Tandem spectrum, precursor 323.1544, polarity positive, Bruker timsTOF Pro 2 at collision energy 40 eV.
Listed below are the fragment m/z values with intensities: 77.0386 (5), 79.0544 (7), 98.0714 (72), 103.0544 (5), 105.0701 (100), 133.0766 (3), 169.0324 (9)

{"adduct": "[M+H]+", "formula": "C15H22N4O2S", "smiles": "Cc1nc(C)n(C(C)CNS(=O)(=O)c2ccc(C)c(C)c2)n1"}
